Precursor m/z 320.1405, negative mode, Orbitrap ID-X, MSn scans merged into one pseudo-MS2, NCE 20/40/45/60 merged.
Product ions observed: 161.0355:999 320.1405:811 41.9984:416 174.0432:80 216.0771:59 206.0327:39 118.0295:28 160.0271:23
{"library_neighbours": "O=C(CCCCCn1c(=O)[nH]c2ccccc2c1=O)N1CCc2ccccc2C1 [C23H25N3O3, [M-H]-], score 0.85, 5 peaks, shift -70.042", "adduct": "[M-H]-", "candidate_formulas": "C19H19N3O2 (+0.2 ppm), C12H24F4NO2P (-0.9 ppm), C9H17F2N9O2 (+1.4 ppm); 18 CHNOPSFCl formulas within 5 ppm", "formula": "C19H19N3O2", "fragments": "174.0432 C9H6N2O2-, 161.0355 C8H5N2O2-, 41.9984 CNO-", "diagnostic_ions": "41.9984 = cyanate", "groups": "tertiary amine; benzene ring; pyrimidine", "smiles": "c1ccc2[nH]c(=O)n(CCN3CCc4ccccc4C3)c(=O)c2c1"}
